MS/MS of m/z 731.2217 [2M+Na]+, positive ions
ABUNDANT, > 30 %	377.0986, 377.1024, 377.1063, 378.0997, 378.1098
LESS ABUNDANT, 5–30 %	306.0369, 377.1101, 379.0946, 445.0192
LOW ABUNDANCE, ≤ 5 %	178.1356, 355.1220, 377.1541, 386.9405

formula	C18H18N4O2S
rdbe	12
instrument	Bruker timsTOF Pro 2
collision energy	40 eV
ccs	245.9
